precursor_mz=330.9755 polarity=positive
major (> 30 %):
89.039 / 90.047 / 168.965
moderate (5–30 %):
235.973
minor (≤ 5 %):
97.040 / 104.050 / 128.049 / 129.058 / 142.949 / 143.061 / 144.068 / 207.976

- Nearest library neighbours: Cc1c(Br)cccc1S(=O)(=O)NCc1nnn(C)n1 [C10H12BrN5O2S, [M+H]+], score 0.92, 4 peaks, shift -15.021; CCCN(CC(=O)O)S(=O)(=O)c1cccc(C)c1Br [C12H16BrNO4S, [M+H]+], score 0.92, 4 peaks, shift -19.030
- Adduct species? [M+H]+
- State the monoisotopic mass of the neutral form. 329.9674
- Which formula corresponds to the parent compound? C11H11BrN2O3S
- Key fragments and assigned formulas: 168.965 C7H6Br+, 90.047 C7H6+, 89.039 C7H5+
- Propose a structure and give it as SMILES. Cc1ccc(Br)c(S(=O)(=O)Nc2cc(C)on2)c1
- Instrument: Bruker timsTOF Pro 2
- CE: 60 eV
- CCS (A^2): 159.6
